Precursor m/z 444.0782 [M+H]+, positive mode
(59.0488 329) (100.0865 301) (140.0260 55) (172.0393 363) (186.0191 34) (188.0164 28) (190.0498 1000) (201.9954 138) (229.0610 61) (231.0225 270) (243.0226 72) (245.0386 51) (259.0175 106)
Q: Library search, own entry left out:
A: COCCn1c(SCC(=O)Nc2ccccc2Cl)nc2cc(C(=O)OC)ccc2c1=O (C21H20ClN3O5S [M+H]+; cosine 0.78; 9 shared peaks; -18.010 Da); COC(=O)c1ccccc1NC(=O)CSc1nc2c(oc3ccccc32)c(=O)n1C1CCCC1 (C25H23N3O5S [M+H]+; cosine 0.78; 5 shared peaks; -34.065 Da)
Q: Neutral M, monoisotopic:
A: 443.0707
Q: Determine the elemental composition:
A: C21H18ClN3O4S
Q: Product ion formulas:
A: 231.0225 C11H7N2O2S+, 201.9954 C10H4NO2S+, 59.0488 C3H7O+
Q: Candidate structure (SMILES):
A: COCCn1c(SCC(=O)Nc2ccccc2Cl)nc2c(oc3ccccc32)c1=O
Q: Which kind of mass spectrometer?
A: Orbitrap ID-X
Q: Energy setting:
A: 60% (normalized)
